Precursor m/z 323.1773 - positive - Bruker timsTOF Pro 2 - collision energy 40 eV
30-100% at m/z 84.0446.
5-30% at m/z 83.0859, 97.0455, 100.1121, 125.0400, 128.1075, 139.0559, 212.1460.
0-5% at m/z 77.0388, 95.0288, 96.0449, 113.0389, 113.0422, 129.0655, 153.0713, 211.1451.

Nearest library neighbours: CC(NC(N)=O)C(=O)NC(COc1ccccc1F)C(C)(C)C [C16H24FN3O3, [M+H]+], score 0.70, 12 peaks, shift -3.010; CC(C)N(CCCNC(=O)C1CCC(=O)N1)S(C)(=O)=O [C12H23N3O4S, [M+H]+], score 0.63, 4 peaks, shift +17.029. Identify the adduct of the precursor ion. [M+H]+. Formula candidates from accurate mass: C17H23FN2O3 (+2.3 ppm), C15H28FO4P (-2.8 ppm), C17H26N2O2S (-4.6 ppm), C17H23F5 (-6.1 ppm); 29 CHNOPSFCl formulas within 10 ppm. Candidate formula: C17H23FN2O3. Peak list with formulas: 139.0559 C8H8FO+; 84.0446 C4H6NO+; 83.0859 C6H11+. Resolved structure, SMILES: CC(C)(C)C(COc1ccccc1F)NC(=O)C1CCC(=O)N1.
